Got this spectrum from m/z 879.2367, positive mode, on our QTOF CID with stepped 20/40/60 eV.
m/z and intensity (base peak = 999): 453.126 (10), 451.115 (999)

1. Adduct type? [2M+Na]+
2. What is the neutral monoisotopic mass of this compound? 428.1233
3. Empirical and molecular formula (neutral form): C22H16N6O4
